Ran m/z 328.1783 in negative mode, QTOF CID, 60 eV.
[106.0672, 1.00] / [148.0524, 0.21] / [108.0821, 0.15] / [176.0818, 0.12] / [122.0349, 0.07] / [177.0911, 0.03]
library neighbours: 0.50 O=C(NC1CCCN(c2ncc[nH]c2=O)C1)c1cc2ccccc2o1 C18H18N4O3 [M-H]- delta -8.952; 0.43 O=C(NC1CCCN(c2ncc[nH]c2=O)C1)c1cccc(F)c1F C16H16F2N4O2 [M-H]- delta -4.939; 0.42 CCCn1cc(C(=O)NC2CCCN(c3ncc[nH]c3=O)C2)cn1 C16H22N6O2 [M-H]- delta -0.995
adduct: [M-H]-
neutral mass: 329.1852
candidate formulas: C17H23N5O2 (+1.2 ppm), C13H28FNO7 (+1.8 ppm), C14H24FN5O3 (-2.3 ppm), C15H28N3O3P (-3.8 ppm); 27 CHNOPSFCl formulas within 10 ppm
formula: C17H23N5O2
fragments: 148.0524 C7H6N3O-; 108.0821 C7H10N-; 106.0672 C7H8N-
rdbe: 9
groups: amide, nitrile, piperidine
smiles: N#CC1(C(=O)NC2CCCN(c3ncc[nH]c3=O)C2)CCCCC1
name: 1-cyano-N-[1-(3-oxo-3,4-dihydropyrazin-2-yl)piperidin-3-yl]cyclohexane-1-carboxamide
